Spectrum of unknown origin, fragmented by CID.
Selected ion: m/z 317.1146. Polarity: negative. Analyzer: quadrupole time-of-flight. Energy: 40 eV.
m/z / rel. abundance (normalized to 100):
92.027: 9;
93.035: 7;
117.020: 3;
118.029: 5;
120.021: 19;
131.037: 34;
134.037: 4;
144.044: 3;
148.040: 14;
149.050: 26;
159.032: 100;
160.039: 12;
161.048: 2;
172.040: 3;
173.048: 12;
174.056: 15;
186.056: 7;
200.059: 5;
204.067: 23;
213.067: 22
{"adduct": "[M-H]-", "formula": "C16H18N2O5", "smiles": "COc1ccc(-c2cnc(CN3CCOCC3C(=O)O)o2)cc1"}
